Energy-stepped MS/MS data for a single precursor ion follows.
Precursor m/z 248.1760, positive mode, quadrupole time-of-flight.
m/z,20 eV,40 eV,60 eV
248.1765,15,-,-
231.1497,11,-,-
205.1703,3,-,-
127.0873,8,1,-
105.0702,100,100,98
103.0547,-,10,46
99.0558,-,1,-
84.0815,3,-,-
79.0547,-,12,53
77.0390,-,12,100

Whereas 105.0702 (C8H9+) is the most intense fragment under gentle conditions, 77.0390 (C6H5+) prevails under harsh ones.
{"adduct": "[M+H]+", "fragments": "231.1497 C14H19N2O+, 105.0702 C8H9+, 103.0547 C8H7+, 79.0547 C6H7+, 77.0390 C6H5+", "formula": "C14H21N3O", "smiles": "Cc1ccccc1CNC1CCN(C(N)=O)CC1"}
